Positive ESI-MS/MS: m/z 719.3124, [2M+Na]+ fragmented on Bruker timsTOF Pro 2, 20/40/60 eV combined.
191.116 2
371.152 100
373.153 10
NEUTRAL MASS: 348.1620
FORMULA: C17H24N4O2S
SMILES: O=C(NCc1nc(C2CC2)cs1)N1CCCN(C(=O)C2CC2)CC1
